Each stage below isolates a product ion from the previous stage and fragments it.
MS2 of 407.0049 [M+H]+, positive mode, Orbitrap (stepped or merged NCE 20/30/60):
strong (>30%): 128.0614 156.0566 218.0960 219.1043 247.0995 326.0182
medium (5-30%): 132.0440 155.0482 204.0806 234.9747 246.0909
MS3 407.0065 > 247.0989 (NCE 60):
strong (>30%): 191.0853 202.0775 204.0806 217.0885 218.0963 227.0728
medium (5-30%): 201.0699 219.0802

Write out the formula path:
C17H16BrN2O3S+ -(BrH3NO2S)-> C17H13NO+
Formula	C17H15BrN2O3S
Smiles	NS(=O)(=O)c1cccc(NC(=O)C2C3Cc4c(Br)cccc4C32)c1
